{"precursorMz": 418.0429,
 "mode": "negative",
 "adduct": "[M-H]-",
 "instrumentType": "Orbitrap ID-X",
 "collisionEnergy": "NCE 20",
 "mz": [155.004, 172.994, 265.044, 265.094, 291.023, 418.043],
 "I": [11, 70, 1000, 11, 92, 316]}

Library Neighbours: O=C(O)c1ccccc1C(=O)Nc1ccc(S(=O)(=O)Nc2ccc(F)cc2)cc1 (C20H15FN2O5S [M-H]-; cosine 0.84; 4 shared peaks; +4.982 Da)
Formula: C19H15ClFN3O3S
Smiles: c1(NC(=O)Nc2ccc(S(=O)(=O)Nc3ccc(F)cc3)cc2)ccc(Cl)cc1
